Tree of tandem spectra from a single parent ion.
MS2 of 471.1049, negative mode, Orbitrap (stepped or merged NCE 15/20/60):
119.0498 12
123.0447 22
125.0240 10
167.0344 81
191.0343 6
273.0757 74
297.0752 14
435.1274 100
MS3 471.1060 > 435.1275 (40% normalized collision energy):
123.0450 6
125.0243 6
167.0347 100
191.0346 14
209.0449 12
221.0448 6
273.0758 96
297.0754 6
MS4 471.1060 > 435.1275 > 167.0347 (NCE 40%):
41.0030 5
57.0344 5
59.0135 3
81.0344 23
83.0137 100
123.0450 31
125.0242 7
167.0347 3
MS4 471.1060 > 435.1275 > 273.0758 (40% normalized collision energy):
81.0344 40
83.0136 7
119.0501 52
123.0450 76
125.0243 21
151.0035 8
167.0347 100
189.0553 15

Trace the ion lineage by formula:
C21H24ClO10- -(ClH)-> C21H23O10- -(C13H16O6)-> C8H7O4-
C21H24ClO10- -(ClH)-> C21H23O10- -(C6H10O5)-> C15H13O5-
PRECURSOR_TYPE: [M+Cl]-. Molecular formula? C21H24O10. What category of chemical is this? Flavonoids / Flavonoid glycosides. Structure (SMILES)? O=C(CCc1ccc(O)cc1)c1c(O)cc(OC2OC(CO)C(O)C(O)C2O)cc1O. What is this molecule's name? Trilobatin. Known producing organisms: Lithocarpus polystachyus, Lithocarpus litseifolius, Lithocarpus pachyphyllus, Balanophora tobiracola and 1 more.
